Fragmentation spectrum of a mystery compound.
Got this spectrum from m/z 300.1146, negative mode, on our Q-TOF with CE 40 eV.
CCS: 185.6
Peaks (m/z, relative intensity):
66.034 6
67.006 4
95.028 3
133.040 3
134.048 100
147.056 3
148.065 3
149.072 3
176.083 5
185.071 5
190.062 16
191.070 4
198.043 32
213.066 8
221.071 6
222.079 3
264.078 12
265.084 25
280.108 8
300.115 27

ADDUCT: [M-H]-
FORMULA: C16H16FN3O2
NAME: 2-cyclopropyl-N-[(2-fluorophenyl)methyl]-N-methyl-6-oxo-1,6-dihydropyrimidine-4-carboxamide
SMILES: CN(Cc1ccccc1F)C(=O)c1cc(=O)[nH]c(C2CC2)n1
